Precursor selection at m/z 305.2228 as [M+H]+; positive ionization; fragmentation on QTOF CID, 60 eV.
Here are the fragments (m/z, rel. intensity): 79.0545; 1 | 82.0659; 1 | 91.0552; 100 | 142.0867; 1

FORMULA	C18H28N2O2
FRAGMENTS	91.0552 C7H7+
DIAGNOSTIC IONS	91.0552 = benzyl/tropylium
SMILES	c1cccc(C(C)CN2CCCC(N(C)CC(=O)O)CC2)c1
